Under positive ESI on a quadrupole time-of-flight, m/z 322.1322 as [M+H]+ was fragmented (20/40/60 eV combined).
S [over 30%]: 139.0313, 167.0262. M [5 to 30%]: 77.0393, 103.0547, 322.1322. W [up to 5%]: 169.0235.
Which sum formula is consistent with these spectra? C16H20ClN3O2. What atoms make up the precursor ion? C16H21ClN3O2+. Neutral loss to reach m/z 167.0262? C7H13N3O. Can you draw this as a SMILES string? Cc1cc(C(=O)N2CCC3C(C2)NC(=O)N3C)c(C)cc1Cl.
